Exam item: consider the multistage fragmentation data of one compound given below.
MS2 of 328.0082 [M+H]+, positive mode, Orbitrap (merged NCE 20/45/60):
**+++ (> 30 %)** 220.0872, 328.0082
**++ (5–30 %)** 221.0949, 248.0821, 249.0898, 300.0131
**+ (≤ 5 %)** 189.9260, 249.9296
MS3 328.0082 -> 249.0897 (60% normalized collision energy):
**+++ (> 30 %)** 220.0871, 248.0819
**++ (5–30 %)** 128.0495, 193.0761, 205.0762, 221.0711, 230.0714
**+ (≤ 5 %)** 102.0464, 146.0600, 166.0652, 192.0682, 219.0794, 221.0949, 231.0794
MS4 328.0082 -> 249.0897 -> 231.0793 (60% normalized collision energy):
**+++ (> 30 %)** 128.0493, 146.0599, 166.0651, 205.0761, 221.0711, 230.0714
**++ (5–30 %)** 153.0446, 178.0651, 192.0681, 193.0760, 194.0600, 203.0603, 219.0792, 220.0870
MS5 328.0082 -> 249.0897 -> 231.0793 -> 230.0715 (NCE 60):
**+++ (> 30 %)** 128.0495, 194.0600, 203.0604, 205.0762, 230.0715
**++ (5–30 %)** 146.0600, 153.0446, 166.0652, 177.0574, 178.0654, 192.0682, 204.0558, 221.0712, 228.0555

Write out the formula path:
C15H11BrN3O+ -(Br)-> C15H11N3O+ -(H2O)-> C15H9N3+ -(H)-> C15H8N3+
Deduce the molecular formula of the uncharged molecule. C15H10BrN3O
Assign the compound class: Indoles
Structure, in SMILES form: O=C1Cc2c([nH]c3ccc(Br)cc23)-c2ncccc2N1
Name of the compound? 1-Azakenpaullone
